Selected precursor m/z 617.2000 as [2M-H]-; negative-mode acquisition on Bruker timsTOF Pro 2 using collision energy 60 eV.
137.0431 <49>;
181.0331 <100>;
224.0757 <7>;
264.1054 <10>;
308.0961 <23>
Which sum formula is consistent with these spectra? C15H19NO4S
rdbe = 7
Write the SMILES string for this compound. C(=O)(c1csc2c1CCCC2)N1CCOC(CC(=O)O)C1
